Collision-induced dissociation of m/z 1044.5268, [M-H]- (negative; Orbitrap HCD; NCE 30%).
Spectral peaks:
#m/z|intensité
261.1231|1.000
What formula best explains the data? C50H71N13O12. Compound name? Angiotensin ii. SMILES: CCC(C)C(NC(=O)C(Cc1ccc(O)cc1)NC(=O)C(NC(=O)C(CCCN=C(N)N)NC(=O)C(N)CC(=O)O)C(C)C)C(=O)NC(Cc1cnc[nH]1)C(=O)N1CCCC1C(=O)NC(Cc1ccccc1)C(=O)O.
